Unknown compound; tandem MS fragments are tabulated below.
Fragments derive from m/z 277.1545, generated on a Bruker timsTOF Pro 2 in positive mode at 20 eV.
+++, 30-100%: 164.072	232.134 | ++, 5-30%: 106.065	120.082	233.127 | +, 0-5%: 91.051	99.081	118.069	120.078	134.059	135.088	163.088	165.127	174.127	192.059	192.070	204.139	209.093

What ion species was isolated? [M+H]+. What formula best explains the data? C15H20N2O3. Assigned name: 2-[2-(cyclopentyloxy)acetamido]-2-phenylacetamide. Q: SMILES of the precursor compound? NC(=O)C(NC(=O)COC1CCCC1)c1ccccc1.
